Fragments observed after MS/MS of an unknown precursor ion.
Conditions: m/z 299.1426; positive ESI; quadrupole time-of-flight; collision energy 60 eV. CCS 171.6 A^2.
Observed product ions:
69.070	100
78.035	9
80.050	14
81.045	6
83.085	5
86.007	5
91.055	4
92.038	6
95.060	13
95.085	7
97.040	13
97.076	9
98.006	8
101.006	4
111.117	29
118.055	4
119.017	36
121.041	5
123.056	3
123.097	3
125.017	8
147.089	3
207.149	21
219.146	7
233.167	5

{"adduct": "[M+H]+", "neutral_mass": "298.1351", "precursor_ion": "C14H23N2O3S+", "fragments": "207.149 C12H19N2O+; 119.017 C4H7O2S+; 111.117 C8H15+; 97.076 C5H9N2+; 97.040 C4H5N2O+; 95.085 C7H11+; 95.060 C5H7N2+; 69.070 C5H9+", "formula": "C14H22N2O3S", "rdbe": "5", "smiles": "CC1(C)CCC(c2nc(C3CCS(=O)(=O)C3)no2)CC1"}
